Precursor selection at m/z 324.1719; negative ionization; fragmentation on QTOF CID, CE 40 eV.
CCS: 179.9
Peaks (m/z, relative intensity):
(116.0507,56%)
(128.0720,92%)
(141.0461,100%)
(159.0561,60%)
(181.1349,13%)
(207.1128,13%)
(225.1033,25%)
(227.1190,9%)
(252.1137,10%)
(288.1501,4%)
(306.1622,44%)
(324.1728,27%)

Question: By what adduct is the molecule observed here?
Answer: [M-H]-
Question: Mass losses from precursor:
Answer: H2O (water) to 306.1622
Question: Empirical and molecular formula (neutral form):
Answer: C19H23N3O2
Question: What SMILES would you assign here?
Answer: O=C(NC1(C(=O)NCC2CC2)CCCC1)c1cccc2cc[nH]c12
